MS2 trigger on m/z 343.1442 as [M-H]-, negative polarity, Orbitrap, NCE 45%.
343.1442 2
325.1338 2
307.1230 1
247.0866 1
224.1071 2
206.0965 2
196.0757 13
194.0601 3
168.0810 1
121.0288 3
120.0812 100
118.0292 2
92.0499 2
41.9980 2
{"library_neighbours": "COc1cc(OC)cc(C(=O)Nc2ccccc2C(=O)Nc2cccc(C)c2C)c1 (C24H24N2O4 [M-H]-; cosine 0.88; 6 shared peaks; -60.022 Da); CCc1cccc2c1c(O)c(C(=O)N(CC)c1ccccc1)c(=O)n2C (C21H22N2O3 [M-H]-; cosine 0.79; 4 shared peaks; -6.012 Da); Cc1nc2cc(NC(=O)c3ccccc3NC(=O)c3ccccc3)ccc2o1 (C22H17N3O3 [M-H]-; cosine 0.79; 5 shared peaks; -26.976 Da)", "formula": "C22H20N2O2", "smiles": "Cc1cccc(C)c1NC(=O)c1ccccc1NC(=O)c1ccccc1"}
